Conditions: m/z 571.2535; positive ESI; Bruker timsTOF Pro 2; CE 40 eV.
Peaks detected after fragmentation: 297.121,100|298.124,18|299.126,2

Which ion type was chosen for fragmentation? [2M+Na]+. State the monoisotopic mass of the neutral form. 274.1317. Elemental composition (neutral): C15H18N2O3. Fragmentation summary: 297.121 C15H18N2NaO3+.
